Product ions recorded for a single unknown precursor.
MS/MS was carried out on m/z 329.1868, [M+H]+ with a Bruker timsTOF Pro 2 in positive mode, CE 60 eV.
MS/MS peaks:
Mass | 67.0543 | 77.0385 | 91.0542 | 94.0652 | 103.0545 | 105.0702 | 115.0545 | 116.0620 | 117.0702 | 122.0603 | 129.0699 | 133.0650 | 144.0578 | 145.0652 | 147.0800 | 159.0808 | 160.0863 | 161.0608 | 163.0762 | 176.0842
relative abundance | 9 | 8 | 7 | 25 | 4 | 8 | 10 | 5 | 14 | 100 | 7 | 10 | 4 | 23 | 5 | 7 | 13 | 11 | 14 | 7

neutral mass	328.1787
precursor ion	C19H25N2O3+
fragments	163.0762 C10H11O2+, 161.0608 C10H9O2+, 145.0652 C10H9O+, 133.0650 C9H9O+, 122.0603 C7H8NO+, 117.0702 C9H9+, 115.0545 C9H7+, 94.0652 C6H8N+
diagnostic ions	91.0542 = benzyl/tropylium, 77.0385 = phenyl
formula	C19H24N2O3
rdbe	9
groups	amide; methoxy; benzene ring
smiles	COc1cc2c(cc1OC)CCN(C(=O)c1ccc(C)n1C)CC2
